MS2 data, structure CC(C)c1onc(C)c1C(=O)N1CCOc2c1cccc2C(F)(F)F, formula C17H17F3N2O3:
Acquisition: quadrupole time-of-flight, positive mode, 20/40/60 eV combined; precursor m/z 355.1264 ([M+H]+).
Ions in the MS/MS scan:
Large (30-100%): 355.1275 [C17H18F3N2O3+]
Medium (5-30%): 152.0711 [C8H10NO2+], 202.0479 [C9H7F3NO+]
Small (0-5%): 174.0529 [C8H7F3N+], 82.0290 [C4H4NO+], 244.0581, 124.0759 [C7H10NO+], 127.0357 [C7H5F2+], 285.0846 [C13H12F3N2O2+], 203.0551 [C9H8F3NO+], 82.0655 [C5H8N+], 154.0466 [C8H6F2N+]
CCS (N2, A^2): 175.6
